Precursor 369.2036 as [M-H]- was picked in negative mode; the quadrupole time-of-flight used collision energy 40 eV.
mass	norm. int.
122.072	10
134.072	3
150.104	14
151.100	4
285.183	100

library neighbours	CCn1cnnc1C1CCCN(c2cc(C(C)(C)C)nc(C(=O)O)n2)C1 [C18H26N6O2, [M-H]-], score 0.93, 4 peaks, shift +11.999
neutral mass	370.2117
formula	C19H26N6O2
smiles	CC(C)(C)c1cc(N2CCC(c3nncn3C3CC3)CC2)nc(C(=O)O)n1
